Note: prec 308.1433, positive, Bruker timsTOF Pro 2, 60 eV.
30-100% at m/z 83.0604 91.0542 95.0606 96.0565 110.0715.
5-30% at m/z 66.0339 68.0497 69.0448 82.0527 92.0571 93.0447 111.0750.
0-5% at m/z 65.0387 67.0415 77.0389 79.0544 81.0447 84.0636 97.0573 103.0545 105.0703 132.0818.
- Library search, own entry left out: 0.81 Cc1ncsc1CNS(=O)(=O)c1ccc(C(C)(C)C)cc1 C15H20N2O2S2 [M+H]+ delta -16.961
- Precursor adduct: [M+H]+
- Top-ranked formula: C15H21N3O2S
- Marker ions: 77.0389 = phenyl
- What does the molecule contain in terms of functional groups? sulfonamide; benzene ring; pyrazole
- Which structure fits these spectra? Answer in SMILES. c1nn(C)cc1CNS(=O)(=O)c1ccccc1C(C)(C)C
